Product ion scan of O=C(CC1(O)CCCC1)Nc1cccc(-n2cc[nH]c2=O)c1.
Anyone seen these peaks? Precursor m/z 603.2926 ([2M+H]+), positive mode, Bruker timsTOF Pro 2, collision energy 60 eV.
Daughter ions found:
83.085: 6.4
109.065: 6.3
159.056: 4.1
176.083: 45.3
186.067: 5.5
200.081: 8.5
202.062: 100.0
203.070: 3.6
218.093: 8.6
242.130: 17.7
266.129: 11.7
284.140: 69.8
CCS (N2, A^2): 253.8
